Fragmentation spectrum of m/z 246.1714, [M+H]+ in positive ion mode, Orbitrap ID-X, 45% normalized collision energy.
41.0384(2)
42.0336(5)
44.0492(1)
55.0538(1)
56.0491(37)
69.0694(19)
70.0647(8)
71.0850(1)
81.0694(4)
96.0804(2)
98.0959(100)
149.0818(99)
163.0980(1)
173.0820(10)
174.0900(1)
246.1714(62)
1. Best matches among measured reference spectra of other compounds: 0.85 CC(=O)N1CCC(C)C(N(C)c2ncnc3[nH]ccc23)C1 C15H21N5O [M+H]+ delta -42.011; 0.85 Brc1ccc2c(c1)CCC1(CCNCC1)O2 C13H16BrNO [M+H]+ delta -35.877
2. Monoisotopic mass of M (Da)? 245.1640
3. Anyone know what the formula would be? C13H19N5
4. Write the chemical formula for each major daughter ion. 149.0818 C7H9N4+; 98.0959 C6H12N+; 56.0491 C3H6N+
5. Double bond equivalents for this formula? 7
6. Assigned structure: CC1CCNCC1N(C)c1ncnc2[nH]ccc12
